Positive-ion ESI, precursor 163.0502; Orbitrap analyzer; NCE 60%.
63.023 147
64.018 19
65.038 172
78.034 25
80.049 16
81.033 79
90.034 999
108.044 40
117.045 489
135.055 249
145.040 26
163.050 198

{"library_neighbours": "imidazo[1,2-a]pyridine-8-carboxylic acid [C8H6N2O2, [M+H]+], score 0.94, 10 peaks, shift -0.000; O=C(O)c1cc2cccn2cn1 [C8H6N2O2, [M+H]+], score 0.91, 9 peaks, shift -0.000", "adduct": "[M+H]+", "neutral_mass": "162.0429", "candidate_formulas": "C8H6N2O2 (0.0 ppm)", "formula": "C8H6N2O2", "fragments": "135.055 C7H7N2O+, 117.045 C7H5N2+", "smiles": "O=C(O)c1cn2ccccc2n1"}
